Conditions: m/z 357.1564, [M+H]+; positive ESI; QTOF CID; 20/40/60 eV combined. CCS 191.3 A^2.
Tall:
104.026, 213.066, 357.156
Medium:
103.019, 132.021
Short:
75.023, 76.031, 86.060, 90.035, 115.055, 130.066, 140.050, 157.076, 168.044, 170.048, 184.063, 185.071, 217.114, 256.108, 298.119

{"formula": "C18H20N4O4", "smiles": "CNC(=O)C1CN(C(=O)c2ccc(-c3nc(C4CC4)no3)cc2)CCO1", "name": "4-[4-(3-cyclopropyl-1,2,4-oxadiazol-5-yl)benzoyl]-N-methylmorpholine-2-carboxamide"}
